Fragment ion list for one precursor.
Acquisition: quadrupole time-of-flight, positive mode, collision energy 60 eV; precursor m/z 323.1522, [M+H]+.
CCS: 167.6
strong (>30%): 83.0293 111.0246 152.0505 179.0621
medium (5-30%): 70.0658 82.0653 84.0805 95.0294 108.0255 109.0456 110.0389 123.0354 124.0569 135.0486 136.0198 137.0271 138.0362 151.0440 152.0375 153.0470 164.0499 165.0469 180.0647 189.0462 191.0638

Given [M+H]+, one obtains M = 323.1522 - 1.0073 = 322.1449 Da.
formula_candidates=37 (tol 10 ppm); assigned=C15H19FN4O3; error=+2.5 ppm; rdbe=8
Can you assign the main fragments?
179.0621 C9H8FN2O+, loss of C6H12N2O2
165.0469 C8H6FN2O+, loss of C7H14N2O2
153.0470 C7H6FN2O+, loss of C8H14N2O2
138.0362 C7H5FNO+, loss of C8H15N3O2
109.0456 C7H6F+, loss of C8H14N4O3; fluorobenzyl
84.0805 C5H10N+, loss of C10H10FN3O3
70.0658 C4H8N+, loss of C11H12FN3O3
Observed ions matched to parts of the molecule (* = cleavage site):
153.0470 *N(*)c1nc2cc(F)ccc2o1
138.0362 *c1nc2cc(F)ccc2o1
Structure: CN(CC(N)=O)CC1CN(c2nc3cc(F)ccc3o2)CCO1 (C15H19FN4O3).
Note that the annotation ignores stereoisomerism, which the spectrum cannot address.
